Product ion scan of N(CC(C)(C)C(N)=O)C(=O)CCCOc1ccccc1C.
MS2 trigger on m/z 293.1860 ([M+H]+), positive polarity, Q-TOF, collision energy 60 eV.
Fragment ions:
{77.0401, 0.33} {91.0551, 0.72} {115.0550, 0.31} {116.0630, 0.24}
{121.0655, 1.00} {131.0865, 0.26} {140.1082, 0.30} {144.0579, 0.40}
CCS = 172.8
